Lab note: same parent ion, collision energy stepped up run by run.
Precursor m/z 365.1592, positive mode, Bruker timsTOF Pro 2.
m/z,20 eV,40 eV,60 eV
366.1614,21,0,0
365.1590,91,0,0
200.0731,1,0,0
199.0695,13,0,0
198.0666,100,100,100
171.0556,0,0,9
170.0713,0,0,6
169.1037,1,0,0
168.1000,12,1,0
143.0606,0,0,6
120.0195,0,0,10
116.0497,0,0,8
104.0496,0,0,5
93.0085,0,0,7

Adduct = [M+H]+
Formula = C18H19F3N4O
Smiles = CC1(C)C(C(F)(F)F)CCN1C(=O)Nc1cnc(-c2ccccc2)nc1
